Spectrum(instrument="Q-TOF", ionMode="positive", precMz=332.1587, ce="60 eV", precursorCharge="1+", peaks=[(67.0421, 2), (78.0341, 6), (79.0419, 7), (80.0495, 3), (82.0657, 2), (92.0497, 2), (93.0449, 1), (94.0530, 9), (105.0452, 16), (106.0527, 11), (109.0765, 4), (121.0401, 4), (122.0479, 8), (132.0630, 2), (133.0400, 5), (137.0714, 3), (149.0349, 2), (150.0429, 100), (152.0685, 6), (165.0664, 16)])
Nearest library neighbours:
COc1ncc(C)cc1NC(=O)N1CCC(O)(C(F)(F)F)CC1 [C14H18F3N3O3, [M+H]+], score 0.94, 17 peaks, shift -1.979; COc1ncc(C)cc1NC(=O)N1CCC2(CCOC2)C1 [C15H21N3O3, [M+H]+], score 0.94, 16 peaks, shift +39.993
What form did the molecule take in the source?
[M+H]+
Give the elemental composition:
C15H20F3N3O2
Assigned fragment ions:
165.0664 C8H9N2O2+, 150.0429 C7H6N2O2+, 106.0527 C6H6N2+, 105.0452 C6H5N2+, 94.0530 C5H6N2+
Calculate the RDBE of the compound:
6
What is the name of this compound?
N-(2-methoxy-5-methylpyridin-3-yl)-2,2-dimethyl-3-(trifluoromethyl)pyrrolidine-1-carboxamide
Resolved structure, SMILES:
COc1ncc(C)cc1NC(=O)N1CCC(C(F)(F)F)C1(C)C
